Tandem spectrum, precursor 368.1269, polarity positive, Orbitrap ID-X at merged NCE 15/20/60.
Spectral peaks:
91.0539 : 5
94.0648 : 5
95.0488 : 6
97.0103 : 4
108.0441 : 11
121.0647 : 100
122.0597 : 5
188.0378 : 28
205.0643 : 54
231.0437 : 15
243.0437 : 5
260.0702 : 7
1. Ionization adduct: [M+H]+
2. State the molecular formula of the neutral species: C16H21N3O5S
3. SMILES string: COc1ccc(CNC(=O)N2CC3(C2)C(C(N)=O)CCS3(=O)=O)cc1
